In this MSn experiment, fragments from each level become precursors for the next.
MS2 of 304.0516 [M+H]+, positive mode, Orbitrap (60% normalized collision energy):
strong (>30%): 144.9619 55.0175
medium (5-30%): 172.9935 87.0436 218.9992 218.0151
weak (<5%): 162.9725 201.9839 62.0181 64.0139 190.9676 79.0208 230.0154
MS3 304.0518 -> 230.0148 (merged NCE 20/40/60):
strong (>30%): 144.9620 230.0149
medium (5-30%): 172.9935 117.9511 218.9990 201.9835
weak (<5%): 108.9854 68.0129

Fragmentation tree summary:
C11H15ClN3O3S+ -(C3H6O2)-> C8H9ClN3OS+
{"formula": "C11H14ClN3O3S", "smiles": "CCSc1ncc(Cl)c(C(=O)NCCC(=O)OC)n1"}
